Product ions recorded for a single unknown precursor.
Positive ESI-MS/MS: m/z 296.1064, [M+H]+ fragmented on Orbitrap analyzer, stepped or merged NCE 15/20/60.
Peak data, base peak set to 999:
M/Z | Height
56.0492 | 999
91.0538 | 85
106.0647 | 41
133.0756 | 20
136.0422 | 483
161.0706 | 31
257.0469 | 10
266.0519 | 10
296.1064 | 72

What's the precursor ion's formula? C13H18N3O3S+. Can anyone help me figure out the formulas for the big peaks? 161.0706 C9H9N2O+; 136.0422 C4H10NO2S+; 91.0538 C7H7+; 56.0492 C3H6N+. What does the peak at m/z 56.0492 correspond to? C3H6N+. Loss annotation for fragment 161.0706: C4H9NO2S. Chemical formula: C13H17N3O3S. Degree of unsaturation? 7. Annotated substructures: primary amine; benzene ring. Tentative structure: c1ccccc1Cc1noc(C(N)CCS(C)(=O)=O)n1.
